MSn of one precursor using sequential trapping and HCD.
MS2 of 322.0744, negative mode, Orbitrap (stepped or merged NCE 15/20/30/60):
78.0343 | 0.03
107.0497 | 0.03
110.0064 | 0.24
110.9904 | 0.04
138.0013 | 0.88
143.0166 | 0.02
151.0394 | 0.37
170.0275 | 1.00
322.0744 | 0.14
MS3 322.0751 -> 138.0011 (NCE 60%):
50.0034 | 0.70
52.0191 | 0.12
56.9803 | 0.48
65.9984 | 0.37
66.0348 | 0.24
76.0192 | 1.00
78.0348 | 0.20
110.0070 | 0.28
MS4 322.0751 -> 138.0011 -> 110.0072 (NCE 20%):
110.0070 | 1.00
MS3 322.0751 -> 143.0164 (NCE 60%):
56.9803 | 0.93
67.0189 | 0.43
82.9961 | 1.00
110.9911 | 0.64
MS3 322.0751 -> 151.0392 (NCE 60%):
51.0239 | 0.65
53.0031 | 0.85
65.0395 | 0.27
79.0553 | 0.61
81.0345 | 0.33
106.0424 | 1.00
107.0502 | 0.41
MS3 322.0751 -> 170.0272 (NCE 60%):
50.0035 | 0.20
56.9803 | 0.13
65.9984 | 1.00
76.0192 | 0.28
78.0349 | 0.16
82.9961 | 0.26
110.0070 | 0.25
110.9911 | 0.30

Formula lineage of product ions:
C15H16NO5S- -(C9H12O4)-> C6H4NOS- -(CO)-> C5H4NS-
C15H16NO5S- -(C9H9NO3)-> C6H7O2S-
C15H16NO5S- -(C7H9NO2S)-> C8H7O3-
C15H16NO5S- -(C8H8O3)-> C7H8NO2S-
1. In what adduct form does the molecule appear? [M-H]-
2. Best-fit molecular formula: C15H17NO5S
3. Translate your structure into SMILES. COC(=O)c1cc(C)sc1NC(=O)C1CC=CCC1C(=O)O
4. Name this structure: 6-{[3-(methoxycarbonyl)-5-methylthiophen-2-yl]carbamoyl}cyclohex-3-ene-1-carboxylic acid
